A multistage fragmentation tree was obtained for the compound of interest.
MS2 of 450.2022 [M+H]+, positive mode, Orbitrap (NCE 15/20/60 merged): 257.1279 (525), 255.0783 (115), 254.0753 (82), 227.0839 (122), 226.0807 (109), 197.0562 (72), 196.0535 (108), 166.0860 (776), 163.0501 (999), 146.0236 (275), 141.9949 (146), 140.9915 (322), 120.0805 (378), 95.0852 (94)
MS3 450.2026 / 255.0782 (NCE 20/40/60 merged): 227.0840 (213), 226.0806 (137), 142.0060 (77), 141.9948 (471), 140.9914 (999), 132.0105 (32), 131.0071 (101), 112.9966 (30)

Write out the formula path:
C25H28N3O5+, minus C11H17NO2 gives C14H11N2O3+
{"formula": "C25H27N3O5", "smiles": "O=C(NC(Cc1ccccc1)C(=O)O)C1CCC(Cn2c(=O)[nH]c3ccccc3c2=O)CC1"}
